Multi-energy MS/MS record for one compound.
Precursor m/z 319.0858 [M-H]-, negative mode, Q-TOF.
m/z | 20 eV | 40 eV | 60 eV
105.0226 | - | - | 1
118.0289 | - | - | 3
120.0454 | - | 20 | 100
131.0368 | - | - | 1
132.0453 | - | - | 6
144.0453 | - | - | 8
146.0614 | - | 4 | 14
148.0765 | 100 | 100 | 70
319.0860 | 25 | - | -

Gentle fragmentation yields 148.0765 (C9H10NO-) as the main ion, while stronger fragmentation makes 120.0454 (C7H6NO-) the main ion.
Fragments: 148.0765 C9H10NO-; 146.0614 C9H8NO-; 120.0454 C7H6NO-
Formula: C16H17ClN2O3
Smiles: Cc1noc(Cl)c1CCC(=O)N1CCCc2cccc(O)c21
